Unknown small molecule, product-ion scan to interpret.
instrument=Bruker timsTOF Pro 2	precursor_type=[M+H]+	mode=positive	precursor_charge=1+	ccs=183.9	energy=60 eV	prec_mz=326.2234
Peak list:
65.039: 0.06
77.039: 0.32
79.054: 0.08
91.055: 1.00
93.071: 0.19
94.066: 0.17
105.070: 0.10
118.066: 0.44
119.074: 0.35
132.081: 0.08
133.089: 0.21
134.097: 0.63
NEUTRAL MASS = 325.2154
PRECURSOR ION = C20H28N3O+
FRAGMENTS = 134.097 C9H12N+, 133.089 C9H11N+, 119.074 C8H9N+, 118.066 C8H8N+, 105.070 C8H9+, 93.071 C7H9+, 91.055 C7H7+, 77.039 C6H5+
DIAGNOSTIC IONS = 91.055 = benzyl/tropylium; 77.039 = phenyl
FORMULA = C20H27N3O
RDBE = 9
GROUPS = amide, tertiary amine, aniline nitrogen, benzene ring
SMILES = Cc1ccc(NC(=O)CN(C)Cc2cccc(N(C)C)c2)c(C)c1
